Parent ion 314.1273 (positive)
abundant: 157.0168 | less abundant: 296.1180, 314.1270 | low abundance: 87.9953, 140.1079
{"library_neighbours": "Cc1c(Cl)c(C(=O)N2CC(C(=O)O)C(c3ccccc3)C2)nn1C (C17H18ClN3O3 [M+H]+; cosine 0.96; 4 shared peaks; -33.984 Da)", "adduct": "[M+H]+", "neutral_mass": "313.1193", "formula": "C14H20ClN3O3", "fragments": "296.1180 C14H19ClN3O2+, 157.0168 C6H6ClN2O+", "neutral_losses": "H2O (water) to 296.1180", "smiles": "c1(Cl)c(C(=O)N2CCCCC2CCC(=O)O)nn(C)c1C", "name": "3-[1-(4-chloro-1,5-dimethyl-1H-pyrazole-3-carbonyl)piperidin-2-yl]propanoic acid", "instrument": "Bruker timsTOF Pro 2", "collision_energy": "stepped 20/40/60 eV", "ccs": "168.3"}
